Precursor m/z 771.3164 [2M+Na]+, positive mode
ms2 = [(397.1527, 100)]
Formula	C23H22N2O3
Fragments	397.1527 C23H22N2NaO3+
Rdbe	14
Instrument	Bruker timsTOF Pro 2
Collision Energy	40 eV
Ccs	265.0
